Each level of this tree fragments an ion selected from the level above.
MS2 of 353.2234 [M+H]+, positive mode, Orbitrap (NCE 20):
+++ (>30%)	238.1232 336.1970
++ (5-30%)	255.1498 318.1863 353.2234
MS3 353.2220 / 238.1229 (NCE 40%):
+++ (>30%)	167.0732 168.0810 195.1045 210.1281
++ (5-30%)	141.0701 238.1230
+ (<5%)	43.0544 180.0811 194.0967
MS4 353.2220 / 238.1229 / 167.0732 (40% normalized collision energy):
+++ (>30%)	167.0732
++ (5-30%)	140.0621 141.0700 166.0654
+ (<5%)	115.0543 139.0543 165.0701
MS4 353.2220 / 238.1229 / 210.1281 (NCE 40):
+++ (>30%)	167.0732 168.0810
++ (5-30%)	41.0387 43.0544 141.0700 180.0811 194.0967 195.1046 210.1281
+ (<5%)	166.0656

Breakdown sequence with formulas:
C22H29N2O2+, minus C6H13NO gives C16H16NO+, minus C4H7O gives C12H9N+
C22H29N2O2+, minus C6H13NO gives C16H16NO+, minus CO gives C15H16N+
formula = C22H28N2O2
name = Grp94 Inhibitor-1
smiles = CC(C)c1ccc(-c2ccc(NC3CCC(O)CC3)c(C(N)=O)c2)cc1
